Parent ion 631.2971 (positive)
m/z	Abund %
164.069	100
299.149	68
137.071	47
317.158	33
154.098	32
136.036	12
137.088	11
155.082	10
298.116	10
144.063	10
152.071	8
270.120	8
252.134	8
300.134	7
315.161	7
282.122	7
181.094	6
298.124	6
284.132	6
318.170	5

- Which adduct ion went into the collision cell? [2M+Na]+
- Formula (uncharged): C15H20N4O3
- Moieties: amide, pyrazole
- Translate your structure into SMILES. Cc1ocnc1C(=O)NCC1CCCOC1c1cnn(C)c1
- State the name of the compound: 5-methyl-N-{[(2R,3S)-2-(1-methyl-1H-pyrazol-4-yl)oxan-3-yl]methyl}-1,3-oxazole-4-carboxamide
- MS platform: Bruker timsTOF Pro 2
- CE: 60 eV
- Collision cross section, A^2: 239.0
